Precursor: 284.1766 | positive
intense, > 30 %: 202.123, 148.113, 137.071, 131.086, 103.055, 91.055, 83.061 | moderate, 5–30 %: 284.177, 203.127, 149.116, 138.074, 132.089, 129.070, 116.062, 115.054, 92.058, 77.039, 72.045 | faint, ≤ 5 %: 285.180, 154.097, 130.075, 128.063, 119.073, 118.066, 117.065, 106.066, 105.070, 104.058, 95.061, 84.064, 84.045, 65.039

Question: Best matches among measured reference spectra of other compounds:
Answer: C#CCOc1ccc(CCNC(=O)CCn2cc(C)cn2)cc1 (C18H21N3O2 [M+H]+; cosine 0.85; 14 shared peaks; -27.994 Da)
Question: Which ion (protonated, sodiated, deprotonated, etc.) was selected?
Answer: [M+H]+
Question: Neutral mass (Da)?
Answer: 283.1685
Question: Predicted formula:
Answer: C17H21N3O
Question: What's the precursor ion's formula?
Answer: C17H22N3O+
Question: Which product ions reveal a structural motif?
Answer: 77.039 = phenyl
Question: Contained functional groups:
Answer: amide; benzene ring; pyrazole
Question: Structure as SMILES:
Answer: Cc1cnn(CCC(=O)NCC2(c3ccccc3)CC2)c1
Question: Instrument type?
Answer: Bruker timsTOF Pro 2
Question: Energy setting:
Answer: stepped 20/40/60 eV
Question: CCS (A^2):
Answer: 170.2
